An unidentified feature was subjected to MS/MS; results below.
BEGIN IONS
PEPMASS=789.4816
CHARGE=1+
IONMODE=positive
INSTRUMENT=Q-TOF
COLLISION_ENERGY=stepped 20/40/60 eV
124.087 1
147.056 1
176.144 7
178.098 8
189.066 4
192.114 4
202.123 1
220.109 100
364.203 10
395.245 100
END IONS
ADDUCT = [2M+H]+
FORMULA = C23H30N4O2
GROUPS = amide, lactam, benzene ring, piperidine, pyrazole
SMILES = CN1C(=O)CCC(C(=O)N2CCC(Cc3ccccc3)CC2)C1c1cnn(C)c1
